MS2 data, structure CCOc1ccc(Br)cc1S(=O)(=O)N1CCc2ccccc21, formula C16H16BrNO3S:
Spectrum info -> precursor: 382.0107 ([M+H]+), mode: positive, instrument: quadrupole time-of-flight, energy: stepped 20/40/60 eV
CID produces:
strong (>30%): 118.0656 [C8H8N+] 119.0733 [C8H9N+]
weak (<5%): 91.0545 [C7H7+]
CCS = 171.4
